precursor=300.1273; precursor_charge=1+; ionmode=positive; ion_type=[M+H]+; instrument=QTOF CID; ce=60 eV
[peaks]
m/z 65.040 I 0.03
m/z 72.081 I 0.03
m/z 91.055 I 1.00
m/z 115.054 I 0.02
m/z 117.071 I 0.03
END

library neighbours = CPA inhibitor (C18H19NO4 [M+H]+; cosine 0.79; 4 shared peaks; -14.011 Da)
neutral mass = 299.1191
formula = C14H21NO4S
groups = carboxylic acid; sulfonamide; benzene ring
smiles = C(C)(C)C(NS(=O)(=O)c1ccccc1CCC)C(=O)O
name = (2R)-3-methyl-2-(2-propylbenzenesulfonamido)butanoic acid
